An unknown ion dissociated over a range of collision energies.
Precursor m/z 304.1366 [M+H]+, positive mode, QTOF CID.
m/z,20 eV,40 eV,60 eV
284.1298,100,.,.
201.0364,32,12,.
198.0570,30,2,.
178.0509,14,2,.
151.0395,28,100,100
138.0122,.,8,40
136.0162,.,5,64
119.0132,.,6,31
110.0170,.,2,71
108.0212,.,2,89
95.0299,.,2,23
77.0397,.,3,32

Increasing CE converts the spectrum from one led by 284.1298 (C14H19FNO4+) to one led by 151.0395 (C8H7O3+).
Formula	C14H19F2NO4
Smiles	COc1cccc(C(=O)NC(CO)C(C)C)c1OC(F)F
Name	2-(difluoromethoxy)-N-[(2S)-1-hydroxy-3-methylbutan-2-yl]-3-methoxybenzamide
